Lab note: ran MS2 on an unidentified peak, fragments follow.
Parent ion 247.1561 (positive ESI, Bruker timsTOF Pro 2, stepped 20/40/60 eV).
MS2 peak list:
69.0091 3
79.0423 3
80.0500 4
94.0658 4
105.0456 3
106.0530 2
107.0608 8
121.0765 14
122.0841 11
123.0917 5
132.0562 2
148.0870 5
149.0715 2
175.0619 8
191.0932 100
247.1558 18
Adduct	[M+H]+
Formula	C13H18N4O
Groups	pyridine
Smiles	CN(C)c1cncc(-c2nc(C(C)(C)C)no2)c1
Name	5-(3-tert-butyl-1,2,4-oxadiazol-5-yl)-N,N-dimethylpyridin-3-amine
